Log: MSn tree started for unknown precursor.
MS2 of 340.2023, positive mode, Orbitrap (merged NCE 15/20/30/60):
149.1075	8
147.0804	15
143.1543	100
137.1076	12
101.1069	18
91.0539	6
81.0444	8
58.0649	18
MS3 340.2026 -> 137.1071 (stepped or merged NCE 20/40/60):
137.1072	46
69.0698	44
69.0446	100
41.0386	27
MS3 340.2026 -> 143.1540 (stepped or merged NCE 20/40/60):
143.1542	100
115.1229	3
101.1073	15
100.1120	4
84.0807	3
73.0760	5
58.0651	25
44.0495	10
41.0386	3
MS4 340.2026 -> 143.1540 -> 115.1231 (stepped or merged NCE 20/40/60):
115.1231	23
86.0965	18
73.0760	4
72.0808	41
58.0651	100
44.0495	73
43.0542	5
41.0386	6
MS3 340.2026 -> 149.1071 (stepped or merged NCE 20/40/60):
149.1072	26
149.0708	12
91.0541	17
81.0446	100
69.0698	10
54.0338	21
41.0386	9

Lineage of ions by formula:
C17H27FN3O3+ -(C9H14FNO3)-> C8H13N2+
C17H27FN3O3+ -(C9H8FNO3)-> C8H19N2+ -(C2H4)-> C6H15N2+
C17H27FN3O3+ -(C8H14FNO3)-> C9H13N2+
ADDUCT	[M+H]+
FORMULA	C17H26FN3O3
SMILES	COc1cc(F)c(NC(=O)N2CCCN(C(C)C)CC2)cc1OC
